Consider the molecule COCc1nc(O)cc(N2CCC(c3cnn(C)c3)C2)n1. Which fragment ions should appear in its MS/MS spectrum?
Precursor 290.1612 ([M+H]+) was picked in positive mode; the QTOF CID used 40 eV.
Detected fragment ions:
Dominant: 95.0604 135.0922 150.1028 168.0770
Intermediate: 68.0130 82.0287 94.0654 121.0762 123.0919 133.0763 204.1132 290.1604
CCS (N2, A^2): 173.4
